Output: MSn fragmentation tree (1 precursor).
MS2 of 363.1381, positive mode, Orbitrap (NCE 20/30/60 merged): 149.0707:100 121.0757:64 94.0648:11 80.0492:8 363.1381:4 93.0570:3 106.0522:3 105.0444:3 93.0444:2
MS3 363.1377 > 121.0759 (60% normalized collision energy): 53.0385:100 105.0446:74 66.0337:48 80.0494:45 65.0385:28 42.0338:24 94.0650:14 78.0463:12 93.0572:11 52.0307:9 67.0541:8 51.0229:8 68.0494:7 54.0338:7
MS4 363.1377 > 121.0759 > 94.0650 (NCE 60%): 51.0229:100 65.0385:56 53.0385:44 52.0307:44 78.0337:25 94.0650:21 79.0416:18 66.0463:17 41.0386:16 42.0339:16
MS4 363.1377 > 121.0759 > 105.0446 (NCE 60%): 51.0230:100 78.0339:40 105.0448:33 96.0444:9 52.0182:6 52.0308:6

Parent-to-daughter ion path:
C18H21ClFN4O+ -(C11H12ClFN2O)-> C7H9N2+ -(CHN)-> C6H8N+
C18H21ClFN4O+ -(C11H12ClFN2O)-> C7H9N2+ -(CH4)-> C6H5N2+
So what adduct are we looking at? [M+H]+
Molecular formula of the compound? C18H20ClFN4O
Connectivity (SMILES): C1CC1c1c(C(=O)NC2CCN(c3ccc(Cl)c(F)c3)C2)cnn1C
